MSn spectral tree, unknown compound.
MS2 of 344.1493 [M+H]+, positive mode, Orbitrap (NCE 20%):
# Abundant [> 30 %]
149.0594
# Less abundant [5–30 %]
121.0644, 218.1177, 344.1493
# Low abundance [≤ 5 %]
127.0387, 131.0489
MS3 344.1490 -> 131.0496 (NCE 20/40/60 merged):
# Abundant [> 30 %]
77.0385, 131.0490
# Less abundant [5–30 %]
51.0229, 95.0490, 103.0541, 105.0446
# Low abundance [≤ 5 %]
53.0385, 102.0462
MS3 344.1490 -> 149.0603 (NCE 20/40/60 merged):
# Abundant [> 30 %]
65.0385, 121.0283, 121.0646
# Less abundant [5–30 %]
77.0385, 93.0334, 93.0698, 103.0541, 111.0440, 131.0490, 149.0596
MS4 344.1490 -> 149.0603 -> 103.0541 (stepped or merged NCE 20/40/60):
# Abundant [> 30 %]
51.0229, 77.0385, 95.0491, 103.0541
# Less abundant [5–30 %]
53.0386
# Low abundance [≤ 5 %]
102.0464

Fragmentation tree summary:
C19H22NO5+ -(C10H15NO4)-> C9H7O+
C19H22NO5+ -(C10H13NO3)-> C9H9O2+ -(CH2O2)-> C8H7+
1. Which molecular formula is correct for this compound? C19H21NO5
2. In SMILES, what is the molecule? CCOc1ccccc1C(=O)N1CCC(Oc2cc(C)oc(=O)c2)C1
